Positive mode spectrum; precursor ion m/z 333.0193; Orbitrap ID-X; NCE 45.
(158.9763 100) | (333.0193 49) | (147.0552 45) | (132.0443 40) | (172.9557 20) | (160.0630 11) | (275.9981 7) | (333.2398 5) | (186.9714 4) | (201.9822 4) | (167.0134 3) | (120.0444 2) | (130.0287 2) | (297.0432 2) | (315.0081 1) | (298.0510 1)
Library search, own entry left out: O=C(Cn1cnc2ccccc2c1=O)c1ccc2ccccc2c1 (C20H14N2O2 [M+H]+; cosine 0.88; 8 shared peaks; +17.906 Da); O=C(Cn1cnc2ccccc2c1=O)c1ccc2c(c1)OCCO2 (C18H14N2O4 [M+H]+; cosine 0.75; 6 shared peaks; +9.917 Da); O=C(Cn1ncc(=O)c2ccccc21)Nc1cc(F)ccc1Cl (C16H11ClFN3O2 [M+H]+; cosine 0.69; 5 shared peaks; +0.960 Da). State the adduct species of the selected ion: [M+H]+. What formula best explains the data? C16H10Cl2N2O2. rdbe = 12. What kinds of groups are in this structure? ketone; benzene ring; pyrimidine; aryl chloride. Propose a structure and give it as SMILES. O=C(Cn1cnc2ccccc2c1=O)c1ccc(Cl)c(Cl)c1.
